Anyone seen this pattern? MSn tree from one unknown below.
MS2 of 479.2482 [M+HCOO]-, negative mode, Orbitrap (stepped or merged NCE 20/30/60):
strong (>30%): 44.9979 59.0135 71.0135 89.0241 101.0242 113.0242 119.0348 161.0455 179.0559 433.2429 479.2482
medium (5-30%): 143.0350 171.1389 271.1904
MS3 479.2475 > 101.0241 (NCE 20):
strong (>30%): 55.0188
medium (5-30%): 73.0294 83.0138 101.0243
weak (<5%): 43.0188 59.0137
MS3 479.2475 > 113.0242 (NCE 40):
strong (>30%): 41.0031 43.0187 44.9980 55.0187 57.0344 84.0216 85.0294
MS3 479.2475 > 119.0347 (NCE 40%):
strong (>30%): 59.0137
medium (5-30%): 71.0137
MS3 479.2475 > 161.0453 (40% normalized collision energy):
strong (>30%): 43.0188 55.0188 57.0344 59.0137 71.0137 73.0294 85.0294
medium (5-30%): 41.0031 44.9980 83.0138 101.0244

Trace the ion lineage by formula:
C22H39O11- -(C18H34O8)-> C4H5O3-
C22H39O11- -(C17H34O8)-> C5H5O3-
C22H39O11- -(C18H32O7)-> C4H7O4-
C22H39O11- -(C16H30O6)-> C6H9O5-
FORMULA: C21H38O9
CLASS: Lipids and lipid-like molecules / Prenol lipids
SMILES: CC(C)CCC1(O)C(=O)C(C)(C)C(OC2OC(CO)C(O)C(O)C2O)C(C)(C)C1O
